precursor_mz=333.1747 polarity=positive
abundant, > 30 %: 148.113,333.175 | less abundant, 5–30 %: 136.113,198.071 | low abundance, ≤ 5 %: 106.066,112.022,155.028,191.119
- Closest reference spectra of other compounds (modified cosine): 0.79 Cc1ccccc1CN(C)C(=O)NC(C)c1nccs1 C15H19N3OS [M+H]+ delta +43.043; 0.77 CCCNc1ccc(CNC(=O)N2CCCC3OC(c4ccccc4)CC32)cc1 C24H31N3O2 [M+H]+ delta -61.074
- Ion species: [M+H]+
- How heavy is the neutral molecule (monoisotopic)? 332.1671
- Based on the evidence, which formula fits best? C17H24N4OS
- Report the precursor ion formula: C17H25N4OS+
- Product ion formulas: 198.071 C8H12N3OS+, 148.113 C10H14N+, 136.113 C9H14N+
- Predicted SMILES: CCCNc1ccc(CNC(=O)N(C)Cc2scnc2C)cc1
- Instrument: Bruker timsTOF Pro 2
- Which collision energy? 20 eV
- CCS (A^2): 178.1
